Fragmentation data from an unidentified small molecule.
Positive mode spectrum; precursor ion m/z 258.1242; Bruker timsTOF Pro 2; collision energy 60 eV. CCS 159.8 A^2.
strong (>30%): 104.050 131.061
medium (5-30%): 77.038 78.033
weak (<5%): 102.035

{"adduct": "[M+H-NH3]+", "formula": "C14H18N4O2", "smiles": "CC(C)(CNC(=O)Cc1c[nH]c2ncccc12)C(N)=O"}
